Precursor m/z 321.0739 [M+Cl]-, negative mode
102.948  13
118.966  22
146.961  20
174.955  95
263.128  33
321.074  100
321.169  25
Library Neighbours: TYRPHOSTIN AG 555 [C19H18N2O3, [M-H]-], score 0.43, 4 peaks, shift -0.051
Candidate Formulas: C11H20F2O4S (-1.9 ppm), C13H18O7 (-2.6 ppm), C9H15ClN8O (-4.3 ppm); 16 CHNOPSFCl formulas within 5 ppm
Formula: C13H18O7
Instrument: Orbitrap ID-X
Collision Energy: merged NCE 15/20/60
